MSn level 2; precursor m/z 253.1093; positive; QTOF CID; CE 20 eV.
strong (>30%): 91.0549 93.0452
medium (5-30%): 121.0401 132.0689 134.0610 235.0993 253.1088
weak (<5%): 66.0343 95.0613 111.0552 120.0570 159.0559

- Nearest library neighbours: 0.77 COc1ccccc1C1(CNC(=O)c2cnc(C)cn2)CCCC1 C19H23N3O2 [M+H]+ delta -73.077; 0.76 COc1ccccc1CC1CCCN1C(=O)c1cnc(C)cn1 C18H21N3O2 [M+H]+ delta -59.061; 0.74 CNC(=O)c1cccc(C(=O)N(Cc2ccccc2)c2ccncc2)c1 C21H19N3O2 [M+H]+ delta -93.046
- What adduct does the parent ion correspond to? [M+H]+
- Formula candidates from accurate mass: C14H12N4O (+3.6 ppm), C10H20O5S (-4.4 ppm), C10H18ClFN2O2 (-8.2 ppm), C11H18F2O2S (+9.8 ppm); 17 CHNOPSFCl formulas within 10 ppm
- Provide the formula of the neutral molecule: C14H12N4O
- Which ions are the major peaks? 235.0993 C14H11N4+; 132.0689 C8H8N2+; 93.0452 C5H5N2+; 91.0549 C7H7+
- Enter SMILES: Cc1cnc(-c2nc(Cc3ccccc3)no2)cn1
